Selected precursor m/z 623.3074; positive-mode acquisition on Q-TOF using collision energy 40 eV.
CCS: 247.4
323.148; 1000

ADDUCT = [2M+Na]+
NEUTRAL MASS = 300.1586
FORMULA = C16H20N4O2
